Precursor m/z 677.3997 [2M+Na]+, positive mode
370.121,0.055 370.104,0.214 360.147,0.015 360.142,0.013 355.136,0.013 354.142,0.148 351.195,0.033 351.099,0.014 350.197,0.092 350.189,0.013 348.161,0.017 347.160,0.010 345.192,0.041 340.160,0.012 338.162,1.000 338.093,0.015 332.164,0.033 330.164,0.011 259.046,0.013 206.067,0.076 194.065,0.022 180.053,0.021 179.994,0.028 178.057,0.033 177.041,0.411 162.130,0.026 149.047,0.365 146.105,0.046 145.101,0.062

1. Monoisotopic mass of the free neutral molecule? 327.2059
2. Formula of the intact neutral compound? C18H25N5O
3. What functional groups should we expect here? nitrile; urea; pyridine; piperidine
4. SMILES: N#Cc1ccc(N2CCC(NC(=O)N3CCCCCC3)CC2)nc1
5. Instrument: Bruker timsTOF Pro 2
6. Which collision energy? stepped 20/40/60 eV
7. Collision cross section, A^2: 245.1
